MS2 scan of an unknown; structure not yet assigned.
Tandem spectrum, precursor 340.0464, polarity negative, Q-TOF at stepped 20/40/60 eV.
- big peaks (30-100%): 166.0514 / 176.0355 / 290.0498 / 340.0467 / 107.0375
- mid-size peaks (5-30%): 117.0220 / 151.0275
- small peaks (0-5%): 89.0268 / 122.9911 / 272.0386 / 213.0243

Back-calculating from [M-H]-, 340.0464 + 1.0073 yields a neutral mass of 341.0537 Da.
Accurate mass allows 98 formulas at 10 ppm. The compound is C15H13F2NO4S (+1.0 ppm, 9 rings plus double bonds).
Annotated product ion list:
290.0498 C14H12NO4S-, loss of CF2
176.0355 C9H6NO3-, loss of C6H6F2OS
166.0514 C8H8NO3-, loss of C7H4F2OS
122.9911 C6H3OS-, loss of C9H9F2NO3
117.0220 C7H3NO-, loss of C8H9F2O3S
Bond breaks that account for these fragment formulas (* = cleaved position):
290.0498 *Oc1cc(C(=O)OC)ccc1NC(=O)Cc1ccsc1
176.0355 *C(=O)Nc1ccc(C(=O)OC)cc1*
166.0514 *Nc1ccc(C(=O)OC)cc1O*
122.9911 *C(=O)Cc1ccsc1
Thus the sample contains methyl 3-(difluoromethoxy)-4-[2-(thiophen-3-yl)acetamido]benzoate (C15H13F2NO4S), drawn as COC(=O)c1ccc(NC(=O)Cc2ccsc2)c(OC(F)F)c1.
